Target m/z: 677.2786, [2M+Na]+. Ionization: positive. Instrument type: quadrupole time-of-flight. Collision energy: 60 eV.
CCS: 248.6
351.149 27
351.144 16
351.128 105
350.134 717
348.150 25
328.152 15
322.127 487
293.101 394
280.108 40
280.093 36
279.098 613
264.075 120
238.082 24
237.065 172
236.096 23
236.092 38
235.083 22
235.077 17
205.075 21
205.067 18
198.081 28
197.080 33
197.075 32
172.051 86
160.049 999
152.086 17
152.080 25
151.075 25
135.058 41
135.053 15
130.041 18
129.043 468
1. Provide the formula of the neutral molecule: C15H17N7O2
2. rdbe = 11
3. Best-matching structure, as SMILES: COc1ccc(-n2nc(C(=O)NCc3nnn(C)n3)cc2C)cc1
